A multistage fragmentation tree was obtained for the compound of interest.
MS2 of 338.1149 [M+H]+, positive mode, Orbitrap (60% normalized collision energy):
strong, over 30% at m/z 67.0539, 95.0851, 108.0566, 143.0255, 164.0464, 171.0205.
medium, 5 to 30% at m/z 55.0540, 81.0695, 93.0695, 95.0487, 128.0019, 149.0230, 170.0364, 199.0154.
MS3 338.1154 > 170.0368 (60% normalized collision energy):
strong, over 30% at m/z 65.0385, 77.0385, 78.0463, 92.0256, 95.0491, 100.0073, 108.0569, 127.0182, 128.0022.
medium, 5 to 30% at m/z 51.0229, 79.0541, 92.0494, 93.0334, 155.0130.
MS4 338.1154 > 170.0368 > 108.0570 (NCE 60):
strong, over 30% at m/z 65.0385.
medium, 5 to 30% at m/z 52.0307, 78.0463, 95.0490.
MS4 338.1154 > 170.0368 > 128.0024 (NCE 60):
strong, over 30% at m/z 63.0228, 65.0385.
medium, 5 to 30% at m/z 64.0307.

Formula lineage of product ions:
C17H21ClNO4+ -(C9H12O3)-> C8H9ClNO+ -(CHClN)-> C7H8O+
C17H21ClNO4+ -(C9H12O3)-> C8H9ClNO+ -(C2H4N)-> C6H5ClO+
1. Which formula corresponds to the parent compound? C17H20ClNO4
2. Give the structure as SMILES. COc1ccc(C(NC(=O)CC2=CCCCC2)C(=O)O)cc1Cl
